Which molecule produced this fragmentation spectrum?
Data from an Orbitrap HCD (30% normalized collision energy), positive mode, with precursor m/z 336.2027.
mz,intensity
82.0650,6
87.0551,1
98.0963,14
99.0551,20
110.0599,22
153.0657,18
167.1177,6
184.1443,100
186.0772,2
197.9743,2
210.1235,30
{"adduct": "[M+H]+", "neutral_mass": "335.1957", "precursor_ion": "C16H26N5O3+", "fragments": "210.1235 C10H16N3O2+; 184.1443 C9H18N3O+; 110.0599 C6H8NO+", "formula": "C16H25N5O3", "rdbe": "7", "groups": "urea; piperidine", "smiles": "CCc1nc(CNC(=O)N2CCC(CN3CCNC3=O)CC2)co1"}
